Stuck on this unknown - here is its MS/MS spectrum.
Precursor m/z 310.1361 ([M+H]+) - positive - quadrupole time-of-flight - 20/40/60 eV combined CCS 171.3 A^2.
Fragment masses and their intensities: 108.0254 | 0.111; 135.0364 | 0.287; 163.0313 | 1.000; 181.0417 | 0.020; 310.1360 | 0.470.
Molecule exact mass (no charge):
309.1277
Identify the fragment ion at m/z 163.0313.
C8H4FN2O+
Determine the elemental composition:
C18H16FN3O
How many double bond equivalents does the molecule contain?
12
Any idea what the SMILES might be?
O=C(c1c(F)ccc2[nH]cnc12)N1CCC(c2ccccc2)C1
Which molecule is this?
5-fluoro-4-(3-phenylpyrrolidine-1-carbonyl)-1H-1,3-benzodiazole
